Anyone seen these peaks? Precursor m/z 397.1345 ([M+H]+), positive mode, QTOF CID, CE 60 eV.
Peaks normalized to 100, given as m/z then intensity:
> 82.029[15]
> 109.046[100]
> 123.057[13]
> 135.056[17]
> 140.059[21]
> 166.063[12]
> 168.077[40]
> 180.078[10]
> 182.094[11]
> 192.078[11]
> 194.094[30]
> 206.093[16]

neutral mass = 396.1268
precursor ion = C17H22FN4O4S+
diagnostic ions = 109.046 = fluorobenzyl
formula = C17H21FN4O4S
groups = aniline nitrogen; sulfonamide; benzene ring; pyrrolidine; pyrimidine; aryl fluoride
smiles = C1C(NS(=O)(=O)Cc2ccccc2F)CCN1c1cc(=O)n(C)c(=O)n1C
